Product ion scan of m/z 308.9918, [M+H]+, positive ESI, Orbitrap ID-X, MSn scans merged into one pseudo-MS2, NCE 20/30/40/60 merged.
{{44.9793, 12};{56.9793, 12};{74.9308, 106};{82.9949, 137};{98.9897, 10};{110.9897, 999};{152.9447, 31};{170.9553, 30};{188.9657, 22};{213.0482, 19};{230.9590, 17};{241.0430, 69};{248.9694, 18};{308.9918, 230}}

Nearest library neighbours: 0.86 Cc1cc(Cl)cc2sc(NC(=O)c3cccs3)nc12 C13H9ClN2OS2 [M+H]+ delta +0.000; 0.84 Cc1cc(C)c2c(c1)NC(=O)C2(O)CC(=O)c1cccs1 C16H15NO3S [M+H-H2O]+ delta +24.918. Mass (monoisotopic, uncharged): 307.9845. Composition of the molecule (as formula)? C13H9ClN2OS2. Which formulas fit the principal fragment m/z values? 110.9897 C5H3OS+; 82.9949 C4H3S+. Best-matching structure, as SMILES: Cc1cc2sc(NC(=O)c3cccs3)nc2cc1Cl.
